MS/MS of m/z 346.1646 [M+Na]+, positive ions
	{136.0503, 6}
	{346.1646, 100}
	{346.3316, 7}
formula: C18H21N5O
smiles: c1(N2CC3CN(CC(N)=O)CC3C2)ccc(-c2ccccc2)nn1
name: 2-[5-(6-phenylpyridazin-3-yl)-octahydropyrrolo[3,4-c]pyrrol-2-yl]acetamide
instrument: Orbitrap ID-X
collision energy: merged NCE 20/45/60
